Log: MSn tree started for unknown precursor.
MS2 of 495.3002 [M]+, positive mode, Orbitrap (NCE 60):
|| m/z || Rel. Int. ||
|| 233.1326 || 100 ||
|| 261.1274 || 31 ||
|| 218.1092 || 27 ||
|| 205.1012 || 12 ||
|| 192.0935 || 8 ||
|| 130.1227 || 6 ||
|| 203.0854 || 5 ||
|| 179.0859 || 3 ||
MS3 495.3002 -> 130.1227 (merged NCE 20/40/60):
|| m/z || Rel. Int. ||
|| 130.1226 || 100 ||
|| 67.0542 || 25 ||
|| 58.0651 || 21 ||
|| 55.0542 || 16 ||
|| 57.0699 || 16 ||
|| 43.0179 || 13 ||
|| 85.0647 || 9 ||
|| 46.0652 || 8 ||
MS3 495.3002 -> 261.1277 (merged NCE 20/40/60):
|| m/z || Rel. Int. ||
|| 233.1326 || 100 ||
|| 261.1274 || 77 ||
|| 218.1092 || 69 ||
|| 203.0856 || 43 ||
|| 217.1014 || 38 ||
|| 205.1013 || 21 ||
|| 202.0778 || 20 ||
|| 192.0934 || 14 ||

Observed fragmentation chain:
C33H39N2O2+ -(C26H23NO)-> C7H16NO+
C33H39N2O2+ -(C14H22N2O)-> C19H17O+
Give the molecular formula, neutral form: C33H39N2O2+
Class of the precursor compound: Benzene and substituted derivatives / Anilides
SMILES: Cc1ccc(-c2ccc3c(c2)C=C(C(=O)Nc2ccc(C[N+](C)(C)C4CCOCC4)cc2)CCC3)cc1
